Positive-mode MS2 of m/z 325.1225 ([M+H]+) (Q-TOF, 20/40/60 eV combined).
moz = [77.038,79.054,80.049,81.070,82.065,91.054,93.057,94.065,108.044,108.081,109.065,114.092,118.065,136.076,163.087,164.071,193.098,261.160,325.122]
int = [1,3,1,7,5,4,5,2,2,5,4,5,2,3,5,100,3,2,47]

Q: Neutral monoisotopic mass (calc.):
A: 324.1144
Q: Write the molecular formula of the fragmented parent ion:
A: C15H21N2O4S+
Q: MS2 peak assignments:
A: 164.071 C9H10NO2+; 163.087 C9H11N2O+; 136.076 C8H10NO+; 109.065 C7H9O+; 108.081 C7H10N+; 93.057 C6H7N+; 82.065 C5H8N+; 81.070 C6H9+
Q: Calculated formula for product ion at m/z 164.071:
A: C9H10NO2+
Q: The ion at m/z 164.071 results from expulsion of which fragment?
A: C6H11NO2S
Q: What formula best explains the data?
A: C15H20N2O4S
Q: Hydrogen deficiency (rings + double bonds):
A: 7
Q: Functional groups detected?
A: amide, phenol, pyridine
Q: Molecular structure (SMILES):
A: Cc1cc(C(=O)N2CC(C3CS(=O)(=O)C3)C2)c(O)nc1CC
